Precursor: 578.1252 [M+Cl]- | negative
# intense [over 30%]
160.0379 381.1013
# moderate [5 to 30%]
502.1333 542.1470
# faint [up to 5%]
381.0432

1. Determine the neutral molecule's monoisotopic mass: 543.1552
2. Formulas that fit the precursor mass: C18H33Cl2F2N3O9 (-0.7 ppm), C26H24F3N5O3S (+1.1 ppm), C18H28F6N3O7P (-2.0 ppm), C17H31Cl2F4N7O2S (-2.8 ppm), C16H35Cl2N5O9S (+4.7 ppm); 257 CHNOPSFCl formulas within 5 ppm
3. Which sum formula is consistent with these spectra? C26H24F3N5O3S
4. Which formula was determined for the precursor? C26H24ClF3N5O3S-
5. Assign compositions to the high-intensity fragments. 542.1470 C26H23F3N5O3S-, 160.0379 C7H5F3N-
6. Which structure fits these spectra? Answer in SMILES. NS(=O)(=O)c1ccc(-n2nc(CCCNC(=O)Nc3ccc(C(F)(F)F)cc3)cc2-c2ccccc2)cc1
7. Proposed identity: PTUPB
8. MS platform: Orbitrap ID-X
9. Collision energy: 30% (normalized)
